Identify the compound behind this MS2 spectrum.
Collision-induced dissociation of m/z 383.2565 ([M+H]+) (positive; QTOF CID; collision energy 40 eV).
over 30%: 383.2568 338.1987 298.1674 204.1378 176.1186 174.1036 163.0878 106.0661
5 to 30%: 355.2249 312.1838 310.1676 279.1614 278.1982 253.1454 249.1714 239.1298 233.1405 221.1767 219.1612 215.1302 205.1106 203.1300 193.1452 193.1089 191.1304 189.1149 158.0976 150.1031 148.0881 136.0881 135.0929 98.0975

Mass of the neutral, [M+H]+ basis: 383.2565 - 1.0073 = 382.2492 Da
There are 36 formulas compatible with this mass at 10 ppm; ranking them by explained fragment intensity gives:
C21H30N6O +2.9 ppm, 100%
C19H35N4O2P -1.4 ppm, 93%
C18H31FN6O2 -0.1 ppm, 86%
C20H34N2O5 +6.4 ppm, 86%
The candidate C21H30N6O wins on explained fragment intensity; error +2.9 ppm, RDBE 10.
Candidate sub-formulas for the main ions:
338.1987 C19H24N5O+, loss of dimethylamine or ethylamine (C2H7N)
310.1676 C17H20N5O+, loss of C4H11N
298.1674 C16H20N5O+, loss of C5H11N
233.1405 C12H17N4O+, loss of C9H14N2
219.1612 C12H19N4+, loss of C9H12N2O
176.1186 C10H14N3+, loss of C11H17N3O
174.1036 C10H12N3+, loss of C11H19N3O
163.0878 C9H11N2O+, loss of C12H20N4
106.0661 C7H8N+, loss of C14H23N5O
Putative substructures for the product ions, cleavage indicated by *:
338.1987 *C1CCN(c2nc(C(=O)N(C)Cc3ccc(C)cn3)nc(C)c2C)C1
219.1612 *c1nc(C)c(C)c(N2CCC(N(C)C)C2)n1
176.1186 *c1nc(C)c(C)c(N2CCC(*)C2)n1
174.1036 *c1nc(C)c(C)c(N2CCC(*)C2)n1
The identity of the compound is Cc1ccc(CN(C)C(=O)c2nc(C)c(C)c(N3CCC(N(C)C)C3)n2)nc1, formula C21H30N6O.
